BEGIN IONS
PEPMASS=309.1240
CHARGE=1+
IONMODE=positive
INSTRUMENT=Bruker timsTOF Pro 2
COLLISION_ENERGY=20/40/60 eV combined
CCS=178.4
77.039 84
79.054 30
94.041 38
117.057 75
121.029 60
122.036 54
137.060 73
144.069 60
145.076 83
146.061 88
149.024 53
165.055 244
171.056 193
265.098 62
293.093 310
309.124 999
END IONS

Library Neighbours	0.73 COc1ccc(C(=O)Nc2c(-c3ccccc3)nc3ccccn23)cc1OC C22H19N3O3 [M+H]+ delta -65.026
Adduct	[M+H]+
Formula	C18H16N2O3
Fragments	293.093 C17H13N2O3+, 171.056 C10H7N2O+, 165.055 C9H9O3+, 145.076 C9H9N2+, 77.039 C6H5+
Smiles	COc1ccc(C(=O)Nc2cnc3ccccc3c2)cc1OC
